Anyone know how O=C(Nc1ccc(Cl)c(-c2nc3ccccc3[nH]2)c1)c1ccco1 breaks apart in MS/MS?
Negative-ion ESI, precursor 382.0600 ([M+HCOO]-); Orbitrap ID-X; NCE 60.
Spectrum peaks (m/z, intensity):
- +++, over 30%: 268.027 [C14H7ClN3O-]
- ++, 5 to 30%: 232.051 [C14H6N3O-],67.018 [C4H3O-],225.022 [C13H6ClN2-]
